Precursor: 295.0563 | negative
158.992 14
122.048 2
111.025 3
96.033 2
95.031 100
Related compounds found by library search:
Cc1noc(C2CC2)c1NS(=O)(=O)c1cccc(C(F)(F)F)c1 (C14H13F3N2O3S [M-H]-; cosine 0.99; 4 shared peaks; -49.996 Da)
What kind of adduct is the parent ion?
[M-H]-
Neutral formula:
C13H13FN2O3S
Can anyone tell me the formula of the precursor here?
C13H12FN2O3S-
Fragment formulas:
158.992 C6H4FO2S-, 95.031 C6H4F-
Top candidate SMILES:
COc1ccc(NS(=O)(=O)c2ccc(F)cc2)c(C)n1
Compound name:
4-fluoro-N-(6-methoxy-2-methylpyridin-3-yl)benzene-1-sulfonamide
Which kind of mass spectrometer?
Bruker timsTOF Pro 2
Energy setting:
60 eV
CCS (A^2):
163.9
